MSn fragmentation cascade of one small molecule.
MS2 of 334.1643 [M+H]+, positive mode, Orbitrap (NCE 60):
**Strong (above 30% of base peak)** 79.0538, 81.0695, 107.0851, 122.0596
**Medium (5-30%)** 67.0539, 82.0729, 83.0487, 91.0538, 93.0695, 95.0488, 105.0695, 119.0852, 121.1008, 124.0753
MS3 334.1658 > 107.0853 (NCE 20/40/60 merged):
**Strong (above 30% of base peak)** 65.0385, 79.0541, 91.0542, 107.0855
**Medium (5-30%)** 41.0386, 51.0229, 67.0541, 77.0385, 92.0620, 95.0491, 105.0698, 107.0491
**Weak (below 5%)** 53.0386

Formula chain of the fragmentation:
C18H24NO5+ -(C10H13NO5)-> C8H11+
Write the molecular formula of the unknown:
C18H23NO5
Class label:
Anilides
Compound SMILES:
COc1ccc(NC(=O)C2CC(=O)OC23CCOC(C)(C)C3)cc1
